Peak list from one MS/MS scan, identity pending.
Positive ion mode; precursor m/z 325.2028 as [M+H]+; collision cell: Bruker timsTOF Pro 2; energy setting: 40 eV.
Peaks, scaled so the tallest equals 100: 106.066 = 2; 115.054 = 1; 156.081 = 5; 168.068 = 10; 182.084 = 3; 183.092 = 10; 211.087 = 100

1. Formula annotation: C19H24N4O
2. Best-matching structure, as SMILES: CN1CCC(NC(=O)c2ccc(N(C)c3ccccc3)nc2)CC1
